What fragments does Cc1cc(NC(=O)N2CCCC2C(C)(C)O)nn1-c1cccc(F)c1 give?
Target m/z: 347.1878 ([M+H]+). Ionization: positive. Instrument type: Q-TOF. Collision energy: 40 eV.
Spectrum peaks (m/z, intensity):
84.081[4]; 95.086[11]; 96.081[3]; 97.089[4]; 112.113[57]; 148.056[3]; 149.053[2]; 150.072[2]; 175.067[2]; 192.093[14]; 218.073[100]; 235.100[2]
Ion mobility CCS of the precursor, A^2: 186.8
